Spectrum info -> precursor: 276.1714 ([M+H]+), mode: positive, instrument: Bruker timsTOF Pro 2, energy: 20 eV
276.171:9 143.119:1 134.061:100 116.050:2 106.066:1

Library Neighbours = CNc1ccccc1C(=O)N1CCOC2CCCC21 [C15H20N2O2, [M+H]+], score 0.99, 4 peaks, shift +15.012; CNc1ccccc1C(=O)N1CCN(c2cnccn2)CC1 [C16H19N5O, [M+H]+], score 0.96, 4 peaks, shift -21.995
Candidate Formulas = C12H22FN3O3 (-1.4 ppm), C15H21N3O2 (+2.7 ppm), C8H18FN9O (+8.3 ppm), C12H25N3O2S (-9.5 ppm); 9 CHNOPSFCl formulas within 10 ppm
Formula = C15H21N3O2
Fragments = 134.061 C8H8NO+
Groups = amide; aniline nitrogen; benzene ring; pyrrolidine
Smiles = CCC(=O)N1CCC(NC(=O)c2ccccc2NC)C1
